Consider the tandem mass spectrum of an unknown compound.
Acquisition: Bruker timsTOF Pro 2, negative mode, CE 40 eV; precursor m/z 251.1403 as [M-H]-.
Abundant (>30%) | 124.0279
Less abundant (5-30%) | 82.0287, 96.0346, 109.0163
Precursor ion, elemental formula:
C13H19N2O3-
How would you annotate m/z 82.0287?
C4H4NO-
Elemental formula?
C13H20N2O3
Structure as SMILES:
O=C(Cc1ccon1)NC1CCCCCC1CO
